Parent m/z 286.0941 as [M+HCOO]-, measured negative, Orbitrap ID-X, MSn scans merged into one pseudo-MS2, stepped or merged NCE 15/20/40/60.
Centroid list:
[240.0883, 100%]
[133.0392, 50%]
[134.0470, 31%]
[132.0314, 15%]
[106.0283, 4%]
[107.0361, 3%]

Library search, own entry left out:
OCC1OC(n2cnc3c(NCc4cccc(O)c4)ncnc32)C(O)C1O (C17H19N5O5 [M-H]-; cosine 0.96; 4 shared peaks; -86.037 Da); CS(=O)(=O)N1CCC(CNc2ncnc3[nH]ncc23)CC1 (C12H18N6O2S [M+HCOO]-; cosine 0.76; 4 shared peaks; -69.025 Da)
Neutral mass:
241.0964
Deduce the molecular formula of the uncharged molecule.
C12H11N5O
Identify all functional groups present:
phenol, benzene ring, imidazole, pyrimidine
Best-matching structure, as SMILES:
Oc1cccc(CNc2ncnc3nc[nH]c23)c1
Q: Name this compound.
3-[(9H-purin-6-ylamino)methyl]phenol
